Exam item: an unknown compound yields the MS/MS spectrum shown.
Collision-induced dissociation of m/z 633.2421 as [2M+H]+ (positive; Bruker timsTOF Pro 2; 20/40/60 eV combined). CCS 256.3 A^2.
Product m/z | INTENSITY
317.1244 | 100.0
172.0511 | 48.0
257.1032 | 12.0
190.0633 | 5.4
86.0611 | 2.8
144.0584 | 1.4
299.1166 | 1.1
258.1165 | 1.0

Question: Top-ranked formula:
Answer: C15H16N4O4
Question: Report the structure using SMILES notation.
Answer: O=C(O)CC1CN(C(=O)c2cccc(-n3cncn3)c2)CCO1
